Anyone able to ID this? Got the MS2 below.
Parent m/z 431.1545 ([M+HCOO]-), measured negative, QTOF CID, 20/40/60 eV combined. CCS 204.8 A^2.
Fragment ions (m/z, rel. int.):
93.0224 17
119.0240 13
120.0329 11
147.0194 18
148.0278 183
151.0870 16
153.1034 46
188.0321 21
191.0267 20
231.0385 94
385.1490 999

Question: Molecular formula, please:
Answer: C17H21F3N4O3
Question: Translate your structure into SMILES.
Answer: O=C1CC2(CCN(C(=O)NCc3cccc(OCC(F)(F)F)n3)CC2)CN1
